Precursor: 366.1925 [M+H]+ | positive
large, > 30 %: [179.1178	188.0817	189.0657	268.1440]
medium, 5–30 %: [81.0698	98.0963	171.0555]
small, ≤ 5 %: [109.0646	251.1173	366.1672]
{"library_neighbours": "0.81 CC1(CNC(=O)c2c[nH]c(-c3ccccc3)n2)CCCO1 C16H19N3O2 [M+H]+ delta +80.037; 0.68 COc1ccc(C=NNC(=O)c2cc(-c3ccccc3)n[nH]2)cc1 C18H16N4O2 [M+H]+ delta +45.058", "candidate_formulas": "C20H23N5O2 (+0.1 ppm), C15H24ClN9 (+2.5 ppm), C17H29F2NO3S (+4.4 ppm), C18H28N3O3P (-4.4 ppm); 21 CHNOPSFCl formulas within 5 ppm", "formula": "C20H23N5O2", "fragments": "268.1440 C16H18N3O+, 189.0657 C10H9N2O2+, 188.0817 C10H10N3O+, 179.1178 C10H15N2O+, 98.0963 C6H12N+", "smiles": "CCc1noc(C2(NC(=O)c3cc(-c4ccccc4)n[nH]3)CCCCC2)n1", "name": "N-[1-(3-ETHYL-1,2,4-OXADIAZOL-5-YL)CYCLOHEXYL]-3-PHENYL-1H-PYRAZOLE-5-CARBOXAMIDE", "instrument": "Orbitrap ID-X", "collision_energy": "30% (normalized)"}
